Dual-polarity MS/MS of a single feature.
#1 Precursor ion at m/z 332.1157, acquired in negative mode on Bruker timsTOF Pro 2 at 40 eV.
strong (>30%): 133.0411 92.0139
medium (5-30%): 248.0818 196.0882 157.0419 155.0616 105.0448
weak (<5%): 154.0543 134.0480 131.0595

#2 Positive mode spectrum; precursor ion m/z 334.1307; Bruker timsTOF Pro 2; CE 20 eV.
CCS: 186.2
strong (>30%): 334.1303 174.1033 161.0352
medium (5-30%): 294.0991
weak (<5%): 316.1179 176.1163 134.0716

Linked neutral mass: 333.1230 from 332.1157 as [M-H]-, 333.1234 from 334.1307 as [M+H]+
What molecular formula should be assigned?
C18H15N5O2
Fragmentation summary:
from the [M+H]+ precursor, 174.1033 C10H12N3+, 161.0352 C8H5N2O2+, 134.0716 C7H8N3+
Structure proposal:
Cc1ccn(-c2cccc(NC(=O)c3cc(-c4ccco4)[nH]n3)c2)n1
What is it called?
5-(furan-2-yl)-N-[3-(3-methyl-1H-pyrazol-1-yl)phenyl]-1H-pyrazole-3-carboxamide
